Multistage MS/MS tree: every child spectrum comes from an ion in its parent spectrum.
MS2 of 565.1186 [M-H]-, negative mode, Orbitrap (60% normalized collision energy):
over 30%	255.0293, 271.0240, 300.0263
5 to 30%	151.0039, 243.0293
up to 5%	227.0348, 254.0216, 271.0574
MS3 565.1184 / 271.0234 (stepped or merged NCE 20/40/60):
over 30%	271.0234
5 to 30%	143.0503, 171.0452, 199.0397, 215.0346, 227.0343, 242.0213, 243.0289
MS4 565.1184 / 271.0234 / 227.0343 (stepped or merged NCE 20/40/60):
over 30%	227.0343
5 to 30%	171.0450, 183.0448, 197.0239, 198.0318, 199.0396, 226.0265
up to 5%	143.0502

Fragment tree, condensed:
C25H25O15-, minus C11H18O9 gives C14H7O6-, minus CO2 gives C13H7O4-
So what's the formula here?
C25H26O15
Compound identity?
Quercetin 3-xylosyl-(1->2)-alpha-L-arabinofuranoside
Please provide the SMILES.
O(c1c(-c2ccc(O)c(O)c2)oc2cc(O)cc(O)c2c1=O)C1OC(CO)C(O)C1OC1OCC(O)C(O)C1O
Detected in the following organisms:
Persoonia gunnii, Cenarrhenes nitida and 2 more
